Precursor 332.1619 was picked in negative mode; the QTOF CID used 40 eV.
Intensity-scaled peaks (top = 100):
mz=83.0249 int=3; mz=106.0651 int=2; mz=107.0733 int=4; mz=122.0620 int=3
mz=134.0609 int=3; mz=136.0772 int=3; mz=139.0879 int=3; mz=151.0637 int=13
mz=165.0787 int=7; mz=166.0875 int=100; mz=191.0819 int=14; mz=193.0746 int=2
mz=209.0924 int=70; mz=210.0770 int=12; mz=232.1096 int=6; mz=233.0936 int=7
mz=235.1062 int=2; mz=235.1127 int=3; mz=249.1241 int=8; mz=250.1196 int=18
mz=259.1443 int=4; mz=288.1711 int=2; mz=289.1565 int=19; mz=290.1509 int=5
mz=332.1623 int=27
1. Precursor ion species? [M-H]-
2. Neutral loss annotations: CHNO (isocyanic acid) to 289.1565
3. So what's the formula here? C17H23N3O4
4. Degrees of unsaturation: 8
5. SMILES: C(=O)(OC)c1c(CC)[nH]c(C(=O)N2C3CCC2CC(=O)NC3)c1C
